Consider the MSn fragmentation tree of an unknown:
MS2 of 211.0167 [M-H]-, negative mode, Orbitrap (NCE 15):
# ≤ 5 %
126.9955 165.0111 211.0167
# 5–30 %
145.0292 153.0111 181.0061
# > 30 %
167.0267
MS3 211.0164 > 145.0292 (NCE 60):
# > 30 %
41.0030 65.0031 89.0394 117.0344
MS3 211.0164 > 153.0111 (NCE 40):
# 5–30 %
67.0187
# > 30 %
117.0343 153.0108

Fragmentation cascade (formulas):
C10H8ClO3- -(CH3ClO)-> C9H5O2-
C10H8ClO3- -(C2H2O2)-> C8H6ClO-
1. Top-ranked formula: C10H9ClO3
2. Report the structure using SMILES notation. O=C(O)C1CCOc2ccc(Cl)cc21
